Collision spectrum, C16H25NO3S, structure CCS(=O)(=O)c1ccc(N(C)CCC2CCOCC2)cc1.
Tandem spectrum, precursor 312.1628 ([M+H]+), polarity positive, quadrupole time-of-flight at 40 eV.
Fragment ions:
67.0543 0.18
69.0700 0.17
83.0859 0.24
95.0858 0.41
106.0652 0.11
107.0734 0.39
113.0964 1.00
119.0733 0.09
120.0809 0.38
152.0717 0.35
154.0325 0.17
184.0427 0.10
200.0745 0.17
212.0748 0.20
CCS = 178.0
